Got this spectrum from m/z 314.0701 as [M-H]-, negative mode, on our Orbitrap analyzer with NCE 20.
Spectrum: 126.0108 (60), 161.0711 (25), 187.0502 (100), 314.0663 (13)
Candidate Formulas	C16H14ClN3O2 (-0.2 ppm), C15H14N3O3P (+0.3 ppm), C9H13F4N5OS (-1.0 ppm), C9H14ClN9S (-2.4 ppm), C10H14F4N3O2P (+4.4 ppm); 24 CHNOPSFCl formulas within 5 ppm
Formula	C16H14ClN3O2
Smiles	CN1C(=O)Cc2cc(NC(=O)Nc3cccc(Cl)c3)ccc21
